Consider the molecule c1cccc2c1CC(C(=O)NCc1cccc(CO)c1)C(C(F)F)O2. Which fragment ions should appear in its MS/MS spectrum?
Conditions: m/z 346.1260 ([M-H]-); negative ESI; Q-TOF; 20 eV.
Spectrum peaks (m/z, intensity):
HIGH [over 30%] | 326.120, 306.113, 162.056, 143.051
MID [5 to 30%] | 266.118, 185.047, 160.041, 134.061, 132.046
LOW [up to 5%] | 288.103, 278.118, 264.108, 264.103, 185.052
CCS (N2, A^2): 189.4
